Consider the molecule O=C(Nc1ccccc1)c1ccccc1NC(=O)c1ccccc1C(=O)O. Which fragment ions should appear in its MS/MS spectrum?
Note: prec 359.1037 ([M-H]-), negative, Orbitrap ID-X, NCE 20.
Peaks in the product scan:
BIG PEAKS [> 30 %]: 211.087
MID-SIZE PEAKS [5–30 %]: 92.050 315.114
